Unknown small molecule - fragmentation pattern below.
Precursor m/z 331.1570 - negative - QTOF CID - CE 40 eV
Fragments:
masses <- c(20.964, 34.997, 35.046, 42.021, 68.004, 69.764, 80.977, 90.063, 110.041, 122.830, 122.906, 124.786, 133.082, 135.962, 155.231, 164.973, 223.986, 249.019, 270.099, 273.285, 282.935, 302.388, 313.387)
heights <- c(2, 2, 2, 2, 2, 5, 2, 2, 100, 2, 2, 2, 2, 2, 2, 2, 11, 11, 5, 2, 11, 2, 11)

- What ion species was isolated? [M-H]-
- What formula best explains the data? C17H21FN4O2
- SMILES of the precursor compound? CC(C)(CO)C(NC(=O)c1cnn(-c2ccc(F)cc2)n1)C1CC1
